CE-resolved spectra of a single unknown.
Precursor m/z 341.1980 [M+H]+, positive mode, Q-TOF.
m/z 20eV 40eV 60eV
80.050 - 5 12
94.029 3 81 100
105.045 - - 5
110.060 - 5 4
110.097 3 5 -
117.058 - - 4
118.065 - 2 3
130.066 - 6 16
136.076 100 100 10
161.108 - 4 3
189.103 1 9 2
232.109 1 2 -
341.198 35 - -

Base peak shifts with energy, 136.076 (C8H10NO+) first, then 94.029 (C5H4NO+) at the top of the ramp.
fragments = 136.076 C8H10NO+; 130.066 C9H8N+; 94.029 C5H4NO+; 80.050 C5H6N+
formula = C19H24N4O2
smiles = CC(C)n1cccc1C(=O)NCC1CC(=O)N(C)C1c1ccncc1
name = N-{[(2R,3S)-1-methyl-5-oxo-2-(pyridin-4-yl)pyrrolidin-3-yl]methyl}-1-(propan-2-yl)-1H-pyrrole-2-carboxamide
